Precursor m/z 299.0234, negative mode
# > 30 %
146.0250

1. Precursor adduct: [M-H]-
2. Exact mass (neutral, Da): 300.0302
3. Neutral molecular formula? C15H9ClN2O3
4. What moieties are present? carboxylic acid, benzene ring, aryl chloride
5. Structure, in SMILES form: O=C(O)c1ccccc1-c1nnc(-c2cccc(Cl)c2)o1
6. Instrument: Bruker timsTOF Pro 2
7. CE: 60 eV
8. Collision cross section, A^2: 169.5
